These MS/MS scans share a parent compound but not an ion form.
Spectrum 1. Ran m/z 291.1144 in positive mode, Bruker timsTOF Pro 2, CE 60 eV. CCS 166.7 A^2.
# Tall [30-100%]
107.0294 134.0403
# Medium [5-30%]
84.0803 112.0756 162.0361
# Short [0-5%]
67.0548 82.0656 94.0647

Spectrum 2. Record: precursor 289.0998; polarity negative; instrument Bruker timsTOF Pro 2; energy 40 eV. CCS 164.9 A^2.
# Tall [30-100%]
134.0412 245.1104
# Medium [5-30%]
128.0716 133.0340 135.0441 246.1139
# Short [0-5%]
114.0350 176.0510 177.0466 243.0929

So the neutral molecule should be 290.1071 from 291.1144 as [M+H]+, 290.1071 from 289.0998 as [M-H]-.
Q: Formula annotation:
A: C15H15FN2O3
Q: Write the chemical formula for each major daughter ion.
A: from the [M+H]+ precursor, 162.0361 C9H5FNO+, 134.0403 C8H5FN+, 112.0756 C6H10NO+, 84.0803 C5H10N+, 67.0548 C5H7+
Q: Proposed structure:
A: O=C(O)C1CCN(C(=O)c2cc3cc(F)ccc3[nH]2)CC1
